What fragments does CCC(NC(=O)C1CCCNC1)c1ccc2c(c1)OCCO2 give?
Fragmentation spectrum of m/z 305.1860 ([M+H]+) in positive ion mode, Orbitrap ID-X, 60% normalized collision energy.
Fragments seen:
(149.0593, 100), (177.0908, 14), (136.0515, 9), (84.0804, 5), (121.0644, 4), (105.0694, 3), (93.0694, 2)
